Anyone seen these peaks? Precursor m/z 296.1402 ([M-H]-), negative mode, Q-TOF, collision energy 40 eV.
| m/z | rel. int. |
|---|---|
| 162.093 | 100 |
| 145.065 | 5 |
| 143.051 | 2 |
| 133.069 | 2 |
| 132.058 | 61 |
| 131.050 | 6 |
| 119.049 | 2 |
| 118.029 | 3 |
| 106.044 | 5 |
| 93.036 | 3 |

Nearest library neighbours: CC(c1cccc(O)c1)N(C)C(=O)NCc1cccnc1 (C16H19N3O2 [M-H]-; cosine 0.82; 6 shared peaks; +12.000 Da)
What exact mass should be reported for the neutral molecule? 297.1477
Neutral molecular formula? C17H19N3O2
Proper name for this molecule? 2-(4-hydroxyphenyl)-N-[(pyridin-3-yl)methyl]pyrrolidine-1-carboxamide
Any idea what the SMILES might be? O=C(NCc1cccnc1)N1CCCC1c1ccc(O)cc1
